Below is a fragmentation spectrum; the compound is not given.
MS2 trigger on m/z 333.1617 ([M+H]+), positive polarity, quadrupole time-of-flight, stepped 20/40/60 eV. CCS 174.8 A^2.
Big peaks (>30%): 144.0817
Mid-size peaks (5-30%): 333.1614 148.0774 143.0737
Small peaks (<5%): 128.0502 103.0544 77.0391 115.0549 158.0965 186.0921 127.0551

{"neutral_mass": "332.1536", "precursor_ion": "C18H22FN2O3+", "formula": "C18H21FN2O3", "groups": "carboxylic acid, amide, benzene ring, indole, pyrrolidine", "name": "2-fluoro-2-{1-[3-(1-methyl-1H-indol-3-yl)propanoyl]pyrrolidin-3-yl}acetic acid", "smiles": "Cn1cc(CCC(=O)N2CCC(C(F)C(=O)O)C2)c2ccccc21"}
